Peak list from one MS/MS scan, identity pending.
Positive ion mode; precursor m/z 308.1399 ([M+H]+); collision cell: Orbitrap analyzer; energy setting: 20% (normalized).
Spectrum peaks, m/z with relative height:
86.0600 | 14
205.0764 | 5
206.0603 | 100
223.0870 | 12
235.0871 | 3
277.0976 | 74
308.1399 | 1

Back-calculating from [M+H]+, 308.1399 - 1.0073 yields a neutral mass of 307.1326 Da.
5 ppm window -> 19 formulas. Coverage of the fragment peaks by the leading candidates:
C10H19ClFN7O +0.8 ppm, 98%
C9H19FN7O2P +1.4 ppm, 100%
C18H17N3O2 +1.8 ppm, 100%
C10H18F5N3O2 +2.3 ppm, 100%
C8H15F2N9O2 +3.1 ppm, 100%
Coverage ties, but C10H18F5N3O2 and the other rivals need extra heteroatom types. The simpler C18H17N3O2 is right (+1.8 ppm; RDBE 12).
Fragment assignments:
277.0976 C17H13N2O2+, loss of methylamine (CH5N)
223.0870 C14H11N2O+, loss of C4H7NO
206.0603 C14H8NO+, loss of C4H10N2O
205.0764 C14H9N2+, loss of C4H9NO2
86.0600 C4H8NO+, loss of C14H10N2O
Confirmed: CNC(=O)CCNC(=O)c1ccccc1-c1ccccc1C#N (C18H17N3O2).
